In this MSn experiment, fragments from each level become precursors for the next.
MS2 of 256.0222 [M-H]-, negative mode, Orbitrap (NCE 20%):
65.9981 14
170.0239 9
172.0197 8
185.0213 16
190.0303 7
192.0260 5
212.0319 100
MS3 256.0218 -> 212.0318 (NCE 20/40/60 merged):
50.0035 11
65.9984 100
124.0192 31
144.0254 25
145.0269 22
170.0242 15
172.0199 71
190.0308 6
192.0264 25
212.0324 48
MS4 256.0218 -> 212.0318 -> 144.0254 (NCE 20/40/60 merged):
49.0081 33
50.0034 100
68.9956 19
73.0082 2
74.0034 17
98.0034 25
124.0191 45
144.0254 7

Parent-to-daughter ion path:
C11H5F3NO3- -(CO2)-> C10H5F3NO-
FORMULA: C11H6F3NO3
SMILES: O=C(O)c1cnoc1-c1ccccc1C(F)(F)F
